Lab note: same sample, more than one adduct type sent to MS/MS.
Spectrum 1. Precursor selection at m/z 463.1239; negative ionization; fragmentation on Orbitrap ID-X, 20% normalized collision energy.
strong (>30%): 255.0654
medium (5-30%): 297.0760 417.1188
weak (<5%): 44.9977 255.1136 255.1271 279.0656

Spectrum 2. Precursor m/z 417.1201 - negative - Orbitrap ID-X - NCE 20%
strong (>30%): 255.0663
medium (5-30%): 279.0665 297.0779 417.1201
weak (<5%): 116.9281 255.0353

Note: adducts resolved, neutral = 418.1257 from 463.1239 as [M+HCOO]-, 418.1274 from 417.1201 as [M-H]-.
- Chemical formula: C21H22O9
- Assign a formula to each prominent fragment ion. from the [M-H]- precursor, 297.0779 C17H13O5-; 279.0665 C17H11O4-; 255.0663 C15H11O4-
- Which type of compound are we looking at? Phenylpropanoids and polyketides > Flavonoids
- NPClassifier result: Shikimates and Phenylpropanoids / Flavonoids
- Best-matching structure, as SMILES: O=C1CC(c2ccccc2)Oc2cc(OC3OC(CO)C(O)C(O)C3O)cc(O)c21
- Structure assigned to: Pinocembrin-7-O-D-glucoside
- Which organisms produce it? Viscum articulatum, Viscum coloratum
